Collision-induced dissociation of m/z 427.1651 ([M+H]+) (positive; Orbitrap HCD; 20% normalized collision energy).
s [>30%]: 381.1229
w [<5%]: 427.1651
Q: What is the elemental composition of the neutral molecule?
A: C26H22N2O4
Q: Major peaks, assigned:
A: 381.1229 C24H17N2O3+
Q: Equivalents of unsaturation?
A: 17
Q: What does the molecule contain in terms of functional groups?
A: ester; ketone; methoxy; benzene ring; pyrazole
Q: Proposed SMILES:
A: CCOC(=O)c1nn(-c2cccc(OC)c2)c(-c2ccccc2)c1C(=O)c1ccccc1
Q: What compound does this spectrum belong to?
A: ethyl 4-benzoyl-1-(3-methoxyphenyl)-5-phenyl-1H-pyrazole-3-carboxylate
